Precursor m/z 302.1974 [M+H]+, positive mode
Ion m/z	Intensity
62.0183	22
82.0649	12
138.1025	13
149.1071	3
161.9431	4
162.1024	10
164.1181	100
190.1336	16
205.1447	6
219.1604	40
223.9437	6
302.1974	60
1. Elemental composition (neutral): C16H23N5O
2. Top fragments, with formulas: 219.1604 C12H19N4+; 190.1336 C11H16N3+; 164.1181 C9H14N3+; 138.1025 C7H12N3+; 82.0649 C5H8N+
3. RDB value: 8
4. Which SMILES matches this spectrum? Cc1nc(C)c(C)c(N2CCN(Cc3cc(C)on3)CC2)n1
5. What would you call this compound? 2,4,5-trimethyl-6-{4-[(5-methyl-1,2-oxazol-3-yl)methyl]piperazin-1-yl}pyrimidine
6. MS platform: Orbitrap ID-X
7. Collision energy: NCE 30
